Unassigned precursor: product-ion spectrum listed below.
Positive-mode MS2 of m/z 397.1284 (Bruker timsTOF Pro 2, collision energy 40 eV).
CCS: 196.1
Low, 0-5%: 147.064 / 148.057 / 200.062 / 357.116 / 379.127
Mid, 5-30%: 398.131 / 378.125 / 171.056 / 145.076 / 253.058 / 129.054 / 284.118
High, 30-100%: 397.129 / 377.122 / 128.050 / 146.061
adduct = [M+H]+
formula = C21H15F3N4O
smiles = Cc1ccccc1-n1ncc(C(=O)Nc2ccc3ncccc3c2)c1C(F)(F)F
